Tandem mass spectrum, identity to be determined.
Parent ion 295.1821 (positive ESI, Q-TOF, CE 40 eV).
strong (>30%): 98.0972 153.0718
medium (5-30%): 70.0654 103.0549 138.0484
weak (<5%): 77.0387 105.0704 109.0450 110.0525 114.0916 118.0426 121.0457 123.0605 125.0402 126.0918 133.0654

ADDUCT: [M+H]+
FORMULA: C16H23FN2O2
GROUPS: amide; methoxy; secondary amine; benzene ring; piperidine; aryl fluoride
SMILES: COc1cc(C(C)NC(=O)C2(C)CCCNC2)ccc1F
